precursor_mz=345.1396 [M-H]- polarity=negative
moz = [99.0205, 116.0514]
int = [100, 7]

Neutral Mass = 346.1463
Candidate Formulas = C17H22N4O2S (+1.5 ppm), C14H23FN4O3S (-1.8 ppm), C17H19FN4O3 (+8.0 ppm); 69 CHNOPSFCl formulas within 10 ppm
Formula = C17H22N4O2S
Fragments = 116.0514 C8H6N-, 99.0205 C3H3N2O2-
Rdbe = 9
Smiles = CSC1CCN(C(=O)C(Cc2c[nH]c3ccccc23)NC(N)=O)C1
Instrument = Bruker timsTOF Pro 2
Collision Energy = 60 eV
Ccs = 177.7
